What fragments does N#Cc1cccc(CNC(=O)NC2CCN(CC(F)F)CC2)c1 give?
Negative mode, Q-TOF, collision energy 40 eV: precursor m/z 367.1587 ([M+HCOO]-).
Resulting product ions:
mz,intensity,formula
102.035,999,C7H4N-
104.052,32,
131.062,360,C8H7N2-
157.041,32,C9H5N2O-
321.156,40,
Ion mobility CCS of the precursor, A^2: 190.3
